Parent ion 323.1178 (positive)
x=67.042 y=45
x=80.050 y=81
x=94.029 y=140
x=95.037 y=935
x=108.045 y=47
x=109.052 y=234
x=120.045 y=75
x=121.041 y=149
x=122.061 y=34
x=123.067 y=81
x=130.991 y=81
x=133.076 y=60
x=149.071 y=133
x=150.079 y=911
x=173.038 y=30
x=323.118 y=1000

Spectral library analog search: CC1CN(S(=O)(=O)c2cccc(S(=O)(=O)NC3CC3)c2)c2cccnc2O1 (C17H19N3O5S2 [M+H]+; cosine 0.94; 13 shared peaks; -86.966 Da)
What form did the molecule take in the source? [M+H]+
Candidate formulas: C9H21F2N2O6P (0.0 ppm), C14H18N4O3S (+1.7 ppm), C20H19O2P (-5.4 ppm), C16H19ClN2O3 (+6.5 ppm), C16H16F2N2O3 (-7.4 ppm); 60 CHNOPSFCl formulas within 10 ppm
Elemental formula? C14H18N4O3S
Fragmentation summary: 150.079 C8H10N2O+, 149.071 C8H9N2O+, 133.076 C8H9N2+, 130.991 C3H3N2O2S+, 121.041 C6H5N2O+, 120.045 C7H6NO+, 94.029 C5H4NO+, 80.050 C5H6N+
What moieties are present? sulfonamide; pyridine; pyrazole
Resolved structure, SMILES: CC(C)n1cc(S(=O)(=O)N2CC(C)Oc3ncccc32)cn1
Instrument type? Bruker timsTOF Pro 2
Collision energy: stepped 20/40/60 eV
Collision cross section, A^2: 174.1
